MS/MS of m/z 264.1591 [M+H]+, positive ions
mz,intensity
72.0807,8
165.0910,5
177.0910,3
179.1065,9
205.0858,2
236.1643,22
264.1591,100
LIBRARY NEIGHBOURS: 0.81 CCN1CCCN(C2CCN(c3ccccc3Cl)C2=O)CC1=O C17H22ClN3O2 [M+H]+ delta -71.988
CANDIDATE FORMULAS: C13H23F2NS (-0.4 ppm), C15H21NO3 (-1.2 ppm), C9H22N5O2P (+2.7 ppm), C8H21N7OS (-3.8 ppm); 6 CHNOPSFCl formulas within 5 ppm
FORMULA: C15H21NO3
FRAGMENTS: 236.1643 C14H22NO2+, 179.1065 C11H15O2+, 165.0910 C10H13O2+, 72.0807 C4H10N+
RDBE: 6
SMILES: COc1cc2c(cc1OC)CCN(CCC)C(=O)C2
INSTRUMENT: Orbitrap ID-X
COLLISION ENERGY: NCE 20%
